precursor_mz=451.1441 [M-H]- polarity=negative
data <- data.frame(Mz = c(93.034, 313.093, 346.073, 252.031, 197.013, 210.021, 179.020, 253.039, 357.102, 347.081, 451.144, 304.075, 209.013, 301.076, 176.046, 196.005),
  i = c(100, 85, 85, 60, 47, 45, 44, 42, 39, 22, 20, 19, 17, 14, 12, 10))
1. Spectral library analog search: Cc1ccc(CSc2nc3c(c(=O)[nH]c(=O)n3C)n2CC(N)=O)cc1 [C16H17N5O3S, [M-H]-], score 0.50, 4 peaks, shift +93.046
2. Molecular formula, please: C23H24N4O4S
3. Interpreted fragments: 357.102 C17H17N4O3S-; 347.081 C15H15N4O4S-; 346.073 C15H14N4O4S-; 313.093 C15H13N4O4-; 253.039 C9H9N4O3S-; 209.013 C7H5N4O2S-; 197.013 C6H5N4O2S-; 93.034 C6H5O-
4. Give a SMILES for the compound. Cn1c(=O)[nH]c(=O)c2c1nc(SCCc1ccccc1)n2CC(O)COc1ccccc1
5. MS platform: Orbitrap ID-X
6. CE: NCE 30%
